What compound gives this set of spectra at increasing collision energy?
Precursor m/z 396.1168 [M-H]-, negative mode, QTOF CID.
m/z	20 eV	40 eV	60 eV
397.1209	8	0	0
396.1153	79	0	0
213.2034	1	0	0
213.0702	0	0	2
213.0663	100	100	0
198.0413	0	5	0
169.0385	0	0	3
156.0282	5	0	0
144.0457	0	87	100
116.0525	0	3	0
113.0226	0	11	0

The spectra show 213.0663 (C12H9N2O2-) as the strongest signal at low energy, with 144.0457 (C9H6NO-) taking its place at high energy.
Q: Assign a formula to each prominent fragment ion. 213.0663 C12H9N2O2-; 144.0457 C9H6NO-; 113.0226 C6H3F2-
From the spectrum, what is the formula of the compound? C21H17F2N3O3
Compound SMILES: O=C(c1ccc(F)c(F)c1)N1CCN(C(=O)c2cc3ccccc3c(=O)[nH]2)CC1
